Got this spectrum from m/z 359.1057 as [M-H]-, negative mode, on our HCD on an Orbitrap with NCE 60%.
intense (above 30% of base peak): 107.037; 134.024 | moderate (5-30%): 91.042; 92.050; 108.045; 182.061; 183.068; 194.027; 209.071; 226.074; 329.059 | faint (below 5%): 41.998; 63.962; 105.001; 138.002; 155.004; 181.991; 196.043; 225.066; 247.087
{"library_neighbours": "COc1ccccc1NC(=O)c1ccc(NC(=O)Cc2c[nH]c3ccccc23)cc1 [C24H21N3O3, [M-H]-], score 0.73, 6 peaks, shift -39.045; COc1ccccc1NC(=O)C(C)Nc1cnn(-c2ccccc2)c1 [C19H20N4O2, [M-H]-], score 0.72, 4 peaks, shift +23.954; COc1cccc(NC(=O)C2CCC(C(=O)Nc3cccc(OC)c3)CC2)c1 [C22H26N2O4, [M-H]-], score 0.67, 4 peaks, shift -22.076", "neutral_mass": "360.1144", "formula": "C18H20N2O4S", "precursor_ion": "C18H19N2O4S-", "fragments": "226.074 C13H10N2O2-, 209.071 C13H9N2O-, 194.027 C9H8NO2S-, 134.024 C7H4NO2-, 108.045 C6H6NO-, 107.037 C6H5NO-, 92.050 C6H6N-, 91.042 C6H5N-", "groups": "amide, aniline nitrogen, sulfonamide, benzene ring", "smiles": "CCOc1ccccc1NC(=O)c1ccccc1NS(=O)(=O)C1CC1"}
